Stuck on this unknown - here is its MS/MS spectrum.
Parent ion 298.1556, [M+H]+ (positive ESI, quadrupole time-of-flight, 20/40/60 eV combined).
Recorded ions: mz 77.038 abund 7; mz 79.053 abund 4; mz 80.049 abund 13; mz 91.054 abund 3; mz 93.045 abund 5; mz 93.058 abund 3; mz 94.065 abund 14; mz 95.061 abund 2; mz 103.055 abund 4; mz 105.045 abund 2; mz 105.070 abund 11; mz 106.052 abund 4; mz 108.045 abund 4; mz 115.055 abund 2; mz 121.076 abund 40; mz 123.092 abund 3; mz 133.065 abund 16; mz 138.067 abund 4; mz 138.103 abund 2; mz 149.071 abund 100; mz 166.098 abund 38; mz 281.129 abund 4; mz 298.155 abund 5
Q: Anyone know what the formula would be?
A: C17H19N3O2
Q: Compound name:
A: 3-cyclopropyl-N-[(1S,2R)-2-hydroxy-2,3-dihydro-1H-inden-1-yl]-1-methyl-1H-pyrazole-4-carboxamide
Q: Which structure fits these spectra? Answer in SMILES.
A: Cn1cc(C(=O)NC2c3ccccc3CC2O)c(C2CC2)n1
